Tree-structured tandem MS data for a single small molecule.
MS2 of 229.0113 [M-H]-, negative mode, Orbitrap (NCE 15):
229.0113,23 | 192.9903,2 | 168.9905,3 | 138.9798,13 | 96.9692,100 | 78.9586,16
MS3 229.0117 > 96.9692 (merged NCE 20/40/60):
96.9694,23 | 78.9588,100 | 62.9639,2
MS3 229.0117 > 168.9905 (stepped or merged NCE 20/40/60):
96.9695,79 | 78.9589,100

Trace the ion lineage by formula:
C5H10O8P- -(C5H8O4)-> H2O4P-
C5H10O8P- -(C2H4O2)-> C3H6O6P-
1. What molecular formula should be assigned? C5H11O8P
2. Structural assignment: O=CC(O)C(O)C(O)COP(=O)(O)O
3. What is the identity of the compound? ribose-5-phosphate
